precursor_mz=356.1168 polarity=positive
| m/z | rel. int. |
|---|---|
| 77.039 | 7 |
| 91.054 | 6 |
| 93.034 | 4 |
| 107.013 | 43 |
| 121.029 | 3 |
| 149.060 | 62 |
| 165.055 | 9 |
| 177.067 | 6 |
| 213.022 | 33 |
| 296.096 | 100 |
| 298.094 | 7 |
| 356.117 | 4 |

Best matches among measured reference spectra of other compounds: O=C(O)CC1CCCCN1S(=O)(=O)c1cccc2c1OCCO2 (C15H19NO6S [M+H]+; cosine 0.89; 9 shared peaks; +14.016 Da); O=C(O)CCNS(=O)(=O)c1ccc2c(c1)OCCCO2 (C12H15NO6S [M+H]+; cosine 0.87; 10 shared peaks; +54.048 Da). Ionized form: [M+H]+. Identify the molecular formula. C16H21NO6S. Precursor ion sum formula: C16H22NO6S+. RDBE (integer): 7. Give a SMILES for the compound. C1COc2ccc(S(=O)(=O)N3CCCCC3C(=O)OC)cc2OC1. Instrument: Bruker timsTOF Pro 2. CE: stepped 20/40/60 eV. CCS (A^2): 176.4.
